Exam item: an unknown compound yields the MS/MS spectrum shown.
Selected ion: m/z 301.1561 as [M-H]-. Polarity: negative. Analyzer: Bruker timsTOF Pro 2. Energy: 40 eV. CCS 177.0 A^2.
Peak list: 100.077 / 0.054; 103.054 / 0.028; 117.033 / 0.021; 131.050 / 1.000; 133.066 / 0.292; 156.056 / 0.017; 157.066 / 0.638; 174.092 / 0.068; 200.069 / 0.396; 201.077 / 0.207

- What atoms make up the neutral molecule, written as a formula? C17H22N2O3
- Proper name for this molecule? (2S)-2-(hydroxymethyl)-N-[(1S)-1-(3-methyl-1-benzofuran-2-yl)ethyl]pyrrolidine-1-carboxamide
- Putative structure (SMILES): Cc1c(C(C)NC(=O)N2CCCC2CO)oc2ccccc12
